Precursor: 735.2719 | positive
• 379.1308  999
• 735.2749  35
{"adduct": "[2M+Na]+", "formula": "C16H24N2O5S", "instrument": "Bruker timsTOF Pro 2", "collision_energy": "20/40/60 eV combined", "ccs": "260.8"}
